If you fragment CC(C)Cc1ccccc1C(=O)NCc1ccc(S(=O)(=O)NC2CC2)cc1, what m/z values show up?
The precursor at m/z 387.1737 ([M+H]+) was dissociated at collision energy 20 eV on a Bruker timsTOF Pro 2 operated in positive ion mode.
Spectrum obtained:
(91.055;0.04), (143.086;0.06), (146.097;0.03), (159.081;0.03), (161.097;0.15), (176.107;0.02), (266.155;0.36), (282.150;0.27), (314.121;0.07), (330.116;0.03), (387.175;1.00)
